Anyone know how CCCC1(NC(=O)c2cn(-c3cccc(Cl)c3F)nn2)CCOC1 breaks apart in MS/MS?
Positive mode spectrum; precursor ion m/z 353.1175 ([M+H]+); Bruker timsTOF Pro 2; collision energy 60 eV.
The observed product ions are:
195.996:31
195.012:5
170.018:5
168.002:100
160.043:6
150.060:15
147.995:5
143.007:6
140.991:37
135.049:65
133.033:13
132.025:12
128.991:15
122.041:6
116.991:6
107.030:4
CCS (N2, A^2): 183.6
